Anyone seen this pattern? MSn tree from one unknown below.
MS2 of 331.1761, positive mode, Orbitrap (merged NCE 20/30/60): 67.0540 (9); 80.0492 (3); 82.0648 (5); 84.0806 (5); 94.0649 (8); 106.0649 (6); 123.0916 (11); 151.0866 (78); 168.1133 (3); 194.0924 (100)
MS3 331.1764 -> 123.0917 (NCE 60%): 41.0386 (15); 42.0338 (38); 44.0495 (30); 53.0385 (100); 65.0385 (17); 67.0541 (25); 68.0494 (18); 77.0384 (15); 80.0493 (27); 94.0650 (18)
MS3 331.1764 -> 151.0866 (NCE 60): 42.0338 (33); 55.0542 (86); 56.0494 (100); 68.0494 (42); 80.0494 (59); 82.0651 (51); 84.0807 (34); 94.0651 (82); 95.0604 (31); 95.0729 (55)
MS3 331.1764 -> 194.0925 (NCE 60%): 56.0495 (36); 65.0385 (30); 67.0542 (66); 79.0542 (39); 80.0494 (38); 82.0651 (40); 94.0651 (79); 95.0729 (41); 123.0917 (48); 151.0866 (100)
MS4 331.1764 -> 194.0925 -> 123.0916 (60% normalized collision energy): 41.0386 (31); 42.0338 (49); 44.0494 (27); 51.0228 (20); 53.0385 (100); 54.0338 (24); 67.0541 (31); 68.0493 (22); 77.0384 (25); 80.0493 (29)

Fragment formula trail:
C17H23N4O3+ -(C10H12N2O3)-> C7H11N2+
C17H23N4O3+ -(C9H12N2O2)-> C8H11N2O+
C17H23N4O3+ -(C8H11NO)-> C9H12N3O2+ -(C2HNO2)-> C7H11N2+
Adduct: [M+H]+
Formula: C17H22N4O3
Smiles: COc1ccc(C)cc1NC(=O)N1CCC(c2cc(N)on2)CC1
Name: 4-(5-AMINO-1,2-OXAZOL-3-YL)-N-(2-METHOXY-5-METHYLPHENYL)PIPERIDINE-1-CARBOXAMIDE
